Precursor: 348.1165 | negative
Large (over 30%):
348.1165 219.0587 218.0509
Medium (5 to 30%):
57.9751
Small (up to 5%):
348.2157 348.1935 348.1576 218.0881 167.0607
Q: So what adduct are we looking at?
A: [M-H]-
Q: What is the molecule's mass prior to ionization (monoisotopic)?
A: 349.1249
Q: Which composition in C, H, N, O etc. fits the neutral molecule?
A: C20H19N3OS
Q: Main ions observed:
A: 219.0587 C11H11N2OS-; 218.0509 C11H10N2OS-; 57.9751 CNS-
Q: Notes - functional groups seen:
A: lactam; benzene ring; indole
Q: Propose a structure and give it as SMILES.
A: CC(c1ccccc1)N1C(=O)C(Cc2c[nH]c3ccccc23)NC1=S
Q: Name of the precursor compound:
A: 5-(1H-indol-3-ylmethyl)-3-(1-phenylethyl)-2-thioxo-4-imidazolidinone
Q: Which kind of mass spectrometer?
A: Orbitrap ID-X
Q: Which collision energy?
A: NCE 20%
